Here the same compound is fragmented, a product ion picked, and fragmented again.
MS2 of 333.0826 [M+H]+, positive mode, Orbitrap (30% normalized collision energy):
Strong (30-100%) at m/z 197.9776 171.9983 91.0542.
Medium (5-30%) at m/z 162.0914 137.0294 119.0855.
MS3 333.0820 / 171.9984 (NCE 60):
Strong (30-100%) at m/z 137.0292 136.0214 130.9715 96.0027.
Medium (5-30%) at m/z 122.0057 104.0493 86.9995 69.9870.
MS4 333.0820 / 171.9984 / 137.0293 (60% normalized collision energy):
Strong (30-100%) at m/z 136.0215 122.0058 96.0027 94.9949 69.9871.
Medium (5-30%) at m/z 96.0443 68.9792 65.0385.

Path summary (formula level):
C17H18ClN2OS+, minus C10H11NO gives C7H7ClNS+, minus Cl gives C7H7NS+
{"formula": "C17H17ClN2OS", "smiles": "CC(CNC(=O)c1cc2sc(Cl)cc2n1C)c1ccccc1"}
